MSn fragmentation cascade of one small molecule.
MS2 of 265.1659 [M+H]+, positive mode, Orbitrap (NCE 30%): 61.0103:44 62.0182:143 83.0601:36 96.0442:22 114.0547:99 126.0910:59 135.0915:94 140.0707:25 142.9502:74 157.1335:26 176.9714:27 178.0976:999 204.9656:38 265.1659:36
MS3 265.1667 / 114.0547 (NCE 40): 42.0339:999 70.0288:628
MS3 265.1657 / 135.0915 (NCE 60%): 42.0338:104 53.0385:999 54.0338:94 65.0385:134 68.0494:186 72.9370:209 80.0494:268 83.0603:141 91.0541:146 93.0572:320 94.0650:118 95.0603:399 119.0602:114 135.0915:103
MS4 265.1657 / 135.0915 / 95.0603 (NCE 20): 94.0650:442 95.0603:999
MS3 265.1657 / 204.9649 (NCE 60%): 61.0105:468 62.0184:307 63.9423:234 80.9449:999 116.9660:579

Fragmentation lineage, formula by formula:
C13H21N4O2+, minus C8H13N3 gives C5H8NO2+
C13H21N4O2+, minus C5H10N2O2 gives C8H11N2+, minus C3H4 gives C5H7N2+
MolecularFormula:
C13H20N4O2
Structure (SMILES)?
Cc1cnn(C2CCN(C(=O)N3CCOCC3)C2)c1
